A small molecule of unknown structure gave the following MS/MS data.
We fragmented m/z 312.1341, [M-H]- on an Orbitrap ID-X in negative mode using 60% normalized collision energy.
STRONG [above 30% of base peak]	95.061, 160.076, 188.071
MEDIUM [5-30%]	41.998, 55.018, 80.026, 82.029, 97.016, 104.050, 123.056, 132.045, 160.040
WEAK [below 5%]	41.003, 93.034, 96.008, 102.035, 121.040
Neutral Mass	313.1426
Precursor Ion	C17H18N3O3-
Formula	C17H19N3O3
Rdbe	10
Groups	amide, benzene ring, furan
Smiles	CC(=NNC(=O)CCC(=O)NCc1ccccc1)c1ccco1
